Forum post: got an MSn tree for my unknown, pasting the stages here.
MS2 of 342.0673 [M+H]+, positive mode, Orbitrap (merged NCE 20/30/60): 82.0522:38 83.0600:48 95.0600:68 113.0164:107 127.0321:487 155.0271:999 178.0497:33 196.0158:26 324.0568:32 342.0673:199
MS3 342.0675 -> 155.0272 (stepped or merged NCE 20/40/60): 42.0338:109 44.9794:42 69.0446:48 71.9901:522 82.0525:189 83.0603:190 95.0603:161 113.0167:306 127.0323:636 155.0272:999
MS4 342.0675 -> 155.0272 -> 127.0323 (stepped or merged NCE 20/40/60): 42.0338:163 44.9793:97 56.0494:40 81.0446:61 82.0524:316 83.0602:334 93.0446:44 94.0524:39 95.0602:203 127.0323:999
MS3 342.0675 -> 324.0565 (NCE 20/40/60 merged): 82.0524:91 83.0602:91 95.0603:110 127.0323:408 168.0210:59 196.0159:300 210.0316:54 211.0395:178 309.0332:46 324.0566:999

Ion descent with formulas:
C14H17ClN3O3S+ -(C8H10ClNO2)-> C6H7N2OS+ -(CO)-> C5H7N2S+
C14H17ClN3O3S+ -(H2O)-> C14H15ClN3O2S+
Formula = C14H16ClN3O3S
Smiles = COc1cc(OC)c(NC(=O)CSc2nccn2C)cc1Cl
